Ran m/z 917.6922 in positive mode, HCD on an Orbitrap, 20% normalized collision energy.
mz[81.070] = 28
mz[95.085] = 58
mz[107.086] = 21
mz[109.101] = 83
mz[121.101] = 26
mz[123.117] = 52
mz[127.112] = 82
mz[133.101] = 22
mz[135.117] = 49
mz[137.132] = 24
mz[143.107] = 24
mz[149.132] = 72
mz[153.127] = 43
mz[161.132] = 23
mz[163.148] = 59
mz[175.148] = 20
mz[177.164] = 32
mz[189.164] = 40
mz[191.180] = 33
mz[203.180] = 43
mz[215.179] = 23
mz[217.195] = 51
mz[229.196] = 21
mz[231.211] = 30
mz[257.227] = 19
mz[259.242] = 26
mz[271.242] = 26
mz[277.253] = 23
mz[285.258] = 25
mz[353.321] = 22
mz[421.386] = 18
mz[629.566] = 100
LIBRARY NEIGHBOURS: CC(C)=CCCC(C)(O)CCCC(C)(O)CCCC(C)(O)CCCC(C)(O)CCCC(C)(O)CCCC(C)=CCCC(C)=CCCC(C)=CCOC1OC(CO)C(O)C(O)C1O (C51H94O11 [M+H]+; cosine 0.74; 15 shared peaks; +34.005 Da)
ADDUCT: [M+H]+
NEUTRAL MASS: 916.6851
FORMULA: C51H96O13
RDBE: 4
SMILES: C(C=C(C)C)CC(C)(O)CCCC(C)(O)CCCC(C)(O)CCCC(C)(O)CCCC(C)(O)CCCC(C)(O)C(O)CCC(C)=CCCC(C)=CCOC1OC(CO)C(O)C(O)C1O
